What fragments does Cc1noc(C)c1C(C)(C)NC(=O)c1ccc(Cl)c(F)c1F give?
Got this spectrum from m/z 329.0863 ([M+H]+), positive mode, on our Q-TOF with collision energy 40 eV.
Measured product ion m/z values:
• 77.0391[5] <C6H5+>
• 79.0551[5]
• 80.0505[6]
• 81.0582[8]
• 81.0704[3]
• 91.0547[2]
• 94.0659[3]
• 95.0733[5] <C6H9N+>
• 96.0813[83] <C6H10N+>
• 98.0607[7] <C5H8NO+>
• 110.0973[3] <C7H12N+>
• 138.0918[37] <C8H12NO+>
• 146.9816[3] <C6H2ClF2+>
• 174.9761[100] <C7H2ClF2O+>
• 192.0030[2] <C7H5ClF2NO+>
• 230.0186[6] <C10H7ClF2NO+>
• 272.0297[4]
CCS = 173.6
